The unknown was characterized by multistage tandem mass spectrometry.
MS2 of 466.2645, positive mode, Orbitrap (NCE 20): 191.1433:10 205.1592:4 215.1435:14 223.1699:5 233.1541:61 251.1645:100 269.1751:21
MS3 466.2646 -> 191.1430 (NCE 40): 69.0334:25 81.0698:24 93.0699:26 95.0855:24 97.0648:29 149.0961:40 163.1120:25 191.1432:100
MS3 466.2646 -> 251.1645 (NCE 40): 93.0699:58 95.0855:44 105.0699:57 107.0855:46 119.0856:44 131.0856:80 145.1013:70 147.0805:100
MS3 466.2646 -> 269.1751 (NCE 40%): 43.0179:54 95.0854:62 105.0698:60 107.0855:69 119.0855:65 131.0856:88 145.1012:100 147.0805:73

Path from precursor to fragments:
C21H40NO10+ -(C8H21NO9)-> C13H19O+
C21H40NO10+ -(C6H17NO7)-> C15H23O3+
C21H40NO10+ -(C6H15NO6)-> C15H25O4+
1. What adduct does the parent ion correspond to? [M+NH4]+
2. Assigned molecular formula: C21H36O10
3. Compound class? Terpene glycosides
4. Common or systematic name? Atractyloside A
5. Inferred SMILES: CC(C)(OC1OC(CO)C(O)C(O)C1O)C1CCC(O)(CO)C2CC(=O)C(C)(O)C2C1
